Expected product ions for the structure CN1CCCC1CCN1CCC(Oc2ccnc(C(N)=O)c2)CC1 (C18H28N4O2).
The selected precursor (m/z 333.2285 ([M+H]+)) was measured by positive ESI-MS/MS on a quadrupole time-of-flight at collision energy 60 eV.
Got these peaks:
# m/z;intensidade
78.034;5
80.050;4
82.066;11
84.081;91
91.055;7
94.029;15
96.081;15
98.097;8
112.113;100
118.065;5
121.040;5
122.024;14
123.055;7
133.053;3
139.050;22
146.061;83
151.051;4
174.055;3
191.082;16
234.124;12
Collision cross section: 175.1
